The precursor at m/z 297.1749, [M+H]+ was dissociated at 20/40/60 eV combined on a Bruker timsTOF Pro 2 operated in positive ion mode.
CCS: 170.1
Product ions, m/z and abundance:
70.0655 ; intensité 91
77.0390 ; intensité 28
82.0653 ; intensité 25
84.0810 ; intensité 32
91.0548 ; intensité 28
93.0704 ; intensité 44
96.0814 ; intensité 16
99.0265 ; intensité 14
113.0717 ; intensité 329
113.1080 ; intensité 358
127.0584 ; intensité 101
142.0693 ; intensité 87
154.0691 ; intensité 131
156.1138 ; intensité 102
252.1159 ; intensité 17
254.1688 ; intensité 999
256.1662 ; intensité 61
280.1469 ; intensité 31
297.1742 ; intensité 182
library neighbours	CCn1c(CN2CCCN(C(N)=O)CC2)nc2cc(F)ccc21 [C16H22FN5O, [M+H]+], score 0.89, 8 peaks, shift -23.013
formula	C14H24N4OS
precursor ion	C14H25N4OS+
fragments	254.1688 C13H24N3S+; 156.1138 C7H14N3O+; 154.0691 C8H12NS+; 113.1080 C6H13N2+; 113.0717 C5H9N2O+
groups	tertiary amine, urea, thiazole
smiles	C1CCN(Cc2ncc(C(C)(C)C)s2)CCN1C(N)=O
